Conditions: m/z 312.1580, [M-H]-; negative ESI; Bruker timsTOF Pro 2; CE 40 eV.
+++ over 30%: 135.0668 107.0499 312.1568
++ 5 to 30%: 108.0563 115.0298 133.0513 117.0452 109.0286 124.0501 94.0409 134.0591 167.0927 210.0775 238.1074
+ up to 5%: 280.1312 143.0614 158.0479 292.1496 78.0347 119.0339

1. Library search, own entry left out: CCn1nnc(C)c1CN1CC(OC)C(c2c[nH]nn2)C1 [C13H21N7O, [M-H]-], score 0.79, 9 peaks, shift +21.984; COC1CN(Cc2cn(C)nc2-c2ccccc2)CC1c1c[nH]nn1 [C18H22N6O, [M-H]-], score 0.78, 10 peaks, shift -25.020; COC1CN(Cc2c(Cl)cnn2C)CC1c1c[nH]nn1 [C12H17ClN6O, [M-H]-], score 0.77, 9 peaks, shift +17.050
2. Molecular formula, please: C15H19N7O
3. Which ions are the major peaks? 167.0927 C7H11N4O-, 135.0668 C6H7N4-, 133.0513 C6H5N4-, 124.0501 C5H6N3O-, 117.0452 C7H5N2-, 115.0298 C7H3N2-, 108.0563 C5H6N3-, 94.0409 C4H4N3-
4. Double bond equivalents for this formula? 10
5. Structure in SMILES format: COC1CN(Cc2ccc3c(c2)nnn3C)CC1c1c[nH]nn1
